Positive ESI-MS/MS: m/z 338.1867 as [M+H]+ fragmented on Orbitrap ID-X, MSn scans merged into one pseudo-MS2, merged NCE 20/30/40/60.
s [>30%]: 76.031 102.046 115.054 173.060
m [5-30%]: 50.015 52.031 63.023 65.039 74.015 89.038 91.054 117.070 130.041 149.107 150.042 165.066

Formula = C20H23N3O2
Fragments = 173.060 C11H9O2+; 130.041 C9H6O+; 115.054 C9H7+; 102.046 C8H6+; 91.054 C7H7+; 89.038 C7H5+; 52.031 C4H4+; 50.015 C4H2+
Smiles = c1c(CC)ccc2occ(C(=O)N3CCCC3c3cn(C)nc3C)c12
